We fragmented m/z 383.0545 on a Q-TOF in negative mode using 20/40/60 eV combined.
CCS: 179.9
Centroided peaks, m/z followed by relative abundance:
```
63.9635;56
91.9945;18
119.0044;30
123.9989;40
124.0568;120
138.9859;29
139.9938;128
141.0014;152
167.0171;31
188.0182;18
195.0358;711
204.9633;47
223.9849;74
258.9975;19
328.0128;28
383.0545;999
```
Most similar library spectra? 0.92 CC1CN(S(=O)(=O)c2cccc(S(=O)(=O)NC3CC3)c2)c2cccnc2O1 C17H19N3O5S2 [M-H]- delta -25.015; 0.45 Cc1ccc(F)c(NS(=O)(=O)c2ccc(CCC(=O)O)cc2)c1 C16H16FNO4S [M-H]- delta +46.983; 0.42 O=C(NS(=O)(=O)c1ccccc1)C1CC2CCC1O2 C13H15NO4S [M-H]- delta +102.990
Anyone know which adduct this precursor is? [M-H]-
What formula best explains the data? C16H17FN2O4S2
Sum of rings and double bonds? 9
Report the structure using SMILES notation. CN(c1ccccc1F)S(=O)(=O)c1cccc(S(=O)(=O)NC2CC2)c1
Substance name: N3-cyclopropyl-N1-(2-fluorophenyl)-N1-methylbenzene-1,3-disulfonamide
